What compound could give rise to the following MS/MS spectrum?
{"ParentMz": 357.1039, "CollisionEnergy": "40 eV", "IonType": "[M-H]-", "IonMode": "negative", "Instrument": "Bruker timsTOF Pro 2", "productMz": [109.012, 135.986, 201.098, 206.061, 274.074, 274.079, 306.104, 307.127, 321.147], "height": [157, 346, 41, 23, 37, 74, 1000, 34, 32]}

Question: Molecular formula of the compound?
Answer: C16H23ClN2O3S
Question: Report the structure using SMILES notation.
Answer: COCCC(=O)N1CCC(NC(=O)C(C)c2ccc(Cl)s2)CC1
Question: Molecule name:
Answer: 2-(5-chlorothiophen-2-yl)-N-[1-(3-methoxypropanoyl)piperidin-4-yl]propanamide
